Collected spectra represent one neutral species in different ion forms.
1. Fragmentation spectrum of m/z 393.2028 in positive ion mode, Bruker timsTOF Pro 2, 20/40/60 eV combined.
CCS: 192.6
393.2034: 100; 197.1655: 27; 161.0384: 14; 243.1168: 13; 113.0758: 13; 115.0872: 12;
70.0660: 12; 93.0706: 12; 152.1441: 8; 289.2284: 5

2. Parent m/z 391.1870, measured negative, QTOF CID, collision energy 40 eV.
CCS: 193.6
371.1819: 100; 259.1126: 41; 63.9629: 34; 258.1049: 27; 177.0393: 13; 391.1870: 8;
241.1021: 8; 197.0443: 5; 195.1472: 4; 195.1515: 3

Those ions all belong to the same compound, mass 392.1955 from 393.2028 as [M+H]+, 392.1943 from 391.1870 as [M-H]-.
1. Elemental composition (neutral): C18H30F2N2O3S
2. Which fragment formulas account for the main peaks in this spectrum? from the [M-H]- precursor, 371.1819 C18H28FN2O3S-; 259.1126 C11H19N2O3S-; 258.1049 C11H18N2O3S-; 177.0393 C7H10FO2S-; 63.9629 O2S-
3. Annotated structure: C1CCC(F)(F)C(CS(=O)(=O)NC2CCCN(C3CCCCC3)C2=O)C1
